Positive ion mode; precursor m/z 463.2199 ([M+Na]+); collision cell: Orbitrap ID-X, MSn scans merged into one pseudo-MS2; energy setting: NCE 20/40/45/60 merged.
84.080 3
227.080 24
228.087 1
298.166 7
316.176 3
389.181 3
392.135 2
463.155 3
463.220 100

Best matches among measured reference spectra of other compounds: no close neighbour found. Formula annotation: C25H32N2O5. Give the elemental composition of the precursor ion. C25H32N2NaO5+. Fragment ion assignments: 227.080 C11H12N2NaO2+. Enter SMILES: COc1cccc(OCC(=O)Nc2ccc3c(c2)N(CCC(C)C)C(=O)C(C)(C)CO3)c1.
